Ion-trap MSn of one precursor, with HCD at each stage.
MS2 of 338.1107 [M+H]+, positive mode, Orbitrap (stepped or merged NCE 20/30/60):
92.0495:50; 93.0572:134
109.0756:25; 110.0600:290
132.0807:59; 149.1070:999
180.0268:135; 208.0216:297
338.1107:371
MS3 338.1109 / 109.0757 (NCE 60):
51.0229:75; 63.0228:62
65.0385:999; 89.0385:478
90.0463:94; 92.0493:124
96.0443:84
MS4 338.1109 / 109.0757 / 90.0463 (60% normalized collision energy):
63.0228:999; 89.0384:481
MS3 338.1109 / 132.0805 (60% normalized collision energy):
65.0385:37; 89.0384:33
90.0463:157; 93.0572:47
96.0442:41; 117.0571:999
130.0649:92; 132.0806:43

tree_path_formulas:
C16H15F3N3O2+, minus C10H6F3NO2 gives C6H9N2+
C16H15F3N3O2+, minus C7H5F3N2O2 gives C9H10N+
FORMULA	C16H14F3N3O2
SMILES	O=C(c1cc(C(F)(F)F)c[nH]c1=O)N(Cc1ccccn1)C1CC1
